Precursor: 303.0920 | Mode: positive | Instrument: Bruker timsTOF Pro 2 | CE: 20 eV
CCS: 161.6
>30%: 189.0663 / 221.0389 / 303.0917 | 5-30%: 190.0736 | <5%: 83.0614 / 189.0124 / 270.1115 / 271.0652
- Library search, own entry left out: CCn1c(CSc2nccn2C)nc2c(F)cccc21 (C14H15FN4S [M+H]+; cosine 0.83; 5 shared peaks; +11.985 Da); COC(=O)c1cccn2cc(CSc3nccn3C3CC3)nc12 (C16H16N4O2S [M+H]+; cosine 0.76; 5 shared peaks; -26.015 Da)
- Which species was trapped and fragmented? [M+H]+
- Formulas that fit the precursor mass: C14H14N4O2S (+3.2 ppm), C11H13ClF2N6 (-3.7 ppm), C21H15Cl (-5.0 ppm), C9H20FN2O4PS (-6.0 ppm); 53 CHNOPSFCl formulas within 10 ppm
- State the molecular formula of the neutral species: C14H14N4O2S
- Can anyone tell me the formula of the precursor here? C14H15N4O2S+
- Contained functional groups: ester, methoxy, thioether, pyridine, imidazole
- Translate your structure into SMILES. COC(=O)c1cccn2cc(CSc3nccn3C)nc12
